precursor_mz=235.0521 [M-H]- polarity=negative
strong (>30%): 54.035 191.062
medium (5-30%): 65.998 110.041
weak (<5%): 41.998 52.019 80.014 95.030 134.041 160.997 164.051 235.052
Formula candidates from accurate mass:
C11H9FN2O3 (-1.5 ppm), C7H13F4O2P (+1.9 ppm), C13H13ClO2 (-4.4 ppm); 10 CHNOPSFCl formulas within 5 ppm
MolecularFormula:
C11H9FN2O3
Present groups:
carboxylic acid, benzene ring, pyrazole, aryl fluoride
Assigned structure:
O=C(O)Cc1cc(=O)n(-c2ccc(F)cc2)[nH]1
Instrument:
Orbitrap ID-X, MSn scans merged into one pseudo-MS2
Which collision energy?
NCE 15/20/40/60 merged
